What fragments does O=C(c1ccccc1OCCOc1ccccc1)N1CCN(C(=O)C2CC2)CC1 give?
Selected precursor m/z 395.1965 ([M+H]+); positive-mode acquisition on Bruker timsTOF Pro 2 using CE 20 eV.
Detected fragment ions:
moz = [95.050, 119.050, 123.045, 147.045, 241.087, 327.172, 395.198]
int = [5, 10, 6, 2, 100, 3, 32]
annotation = ["C6H7O+", "C8H7O+", "C7H7O2+", "C9H7O2+", "C15H13O3+", "C19H23N2O3+", "C23H27N2O4+"]
CCS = 197.5
